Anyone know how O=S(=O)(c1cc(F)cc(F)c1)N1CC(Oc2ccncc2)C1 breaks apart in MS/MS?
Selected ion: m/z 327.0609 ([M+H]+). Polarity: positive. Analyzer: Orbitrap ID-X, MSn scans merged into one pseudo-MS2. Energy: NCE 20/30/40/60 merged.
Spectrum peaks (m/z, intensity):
**≤ 5 %** 83.029, 96.044 [C5H6NO+], 127.035
**5–30 %** 54.034 [C3H4N+], 55.042 [C3H5N+], 111.024, 113.020 [C6H3F2+], 132.992 [C5H3F2S+], 160.987 [C6H3F2OS+], 272.019
**> 30 %** 63.023 [C5H3+], 131.030, 141.026, 176.982 [C6H3F2O2S+], 232.024 [C9H8F2NO2S+], 327.060 [C14H13F2N2O3S+]
